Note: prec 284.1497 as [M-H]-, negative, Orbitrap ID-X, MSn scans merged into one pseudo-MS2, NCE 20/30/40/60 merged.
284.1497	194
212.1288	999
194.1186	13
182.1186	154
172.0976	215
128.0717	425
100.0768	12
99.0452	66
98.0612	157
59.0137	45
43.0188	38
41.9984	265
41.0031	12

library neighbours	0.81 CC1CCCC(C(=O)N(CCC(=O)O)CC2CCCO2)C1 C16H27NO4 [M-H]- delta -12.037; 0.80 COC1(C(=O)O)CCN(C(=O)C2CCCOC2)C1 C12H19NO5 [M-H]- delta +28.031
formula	C14H23NO5
precursor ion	C14H22NO5-
fragments	212.1288 C11H18NO3-; 182.1186 C10H16NO2-; 172.0976 C8H14NO3-; 128.0717 C6H10NO2-; 99.0452 C5H7O2-; 98.0612 C5H8NO-; 59.0137 C2H3O2-; 41.9984 CNO-
smiles	O=C(O)CCN(CC1CCCO1)C(=O)C1CCCOC1
